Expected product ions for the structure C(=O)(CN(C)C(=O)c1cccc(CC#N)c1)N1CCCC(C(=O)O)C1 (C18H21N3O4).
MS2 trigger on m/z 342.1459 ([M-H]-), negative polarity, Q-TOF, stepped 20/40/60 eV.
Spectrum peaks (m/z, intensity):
{116.050 / 69, 128.071 / 351, 166.075 / 124, 172.064 / 66, 181.098 / 77, 187.088 / 81, 198.044 / 20, 213.067 / 188, 298.157 / 192, 342.146 / 1000}
CCS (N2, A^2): 177.3
